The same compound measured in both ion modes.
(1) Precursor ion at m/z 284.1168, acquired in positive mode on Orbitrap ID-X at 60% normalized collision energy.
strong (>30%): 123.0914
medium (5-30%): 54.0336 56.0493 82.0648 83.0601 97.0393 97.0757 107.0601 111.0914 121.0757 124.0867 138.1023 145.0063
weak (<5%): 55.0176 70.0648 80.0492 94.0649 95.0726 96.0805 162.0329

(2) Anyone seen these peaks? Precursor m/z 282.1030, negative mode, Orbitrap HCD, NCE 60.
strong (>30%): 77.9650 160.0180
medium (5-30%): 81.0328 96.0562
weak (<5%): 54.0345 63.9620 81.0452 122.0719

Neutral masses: 283.1095 from 284.1168 as [M+H]+; 283.1103 from 282.1030 as [M-H]-.
What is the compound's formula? C11H17N5O2S
What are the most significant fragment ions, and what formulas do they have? from the [M+H]+ precursor, 145.0063 C4H5N2O2S+; 124.0867 C6H10N3+; 123.0914 C7H11N2+; 111.0914 C6H11N2+; 97.0757 C5H9N2+
SMILES: Cc1nn(C)c(C)c1CNS(=O)(=O)c1ccnn1C
